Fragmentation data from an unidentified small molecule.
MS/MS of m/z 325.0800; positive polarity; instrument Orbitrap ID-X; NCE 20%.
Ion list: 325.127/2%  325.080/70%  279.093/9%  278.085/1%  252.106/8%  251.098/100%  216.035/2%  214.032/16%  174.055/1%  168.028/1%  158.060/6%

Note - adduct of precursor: [M+H]+. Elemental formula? C18H13FN2OS. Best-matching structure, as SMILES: O=C1CSC(c2ccc3ccccc3n2)N1c1ccc(F)cc1.
